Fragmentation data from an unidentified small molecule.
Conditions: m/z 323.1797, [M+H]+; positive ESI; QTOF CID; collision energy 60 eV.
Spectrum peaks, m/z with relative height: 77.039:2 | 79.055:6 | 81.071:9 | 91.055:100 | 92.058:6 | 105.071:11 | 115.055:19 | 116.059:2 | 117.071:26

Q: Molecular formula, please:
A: C17H26N2O2S
Q: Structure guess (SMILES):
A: CC1(c2ccccc2)CCC(NCC2CN(S(C)(=O)=O)C2)C1
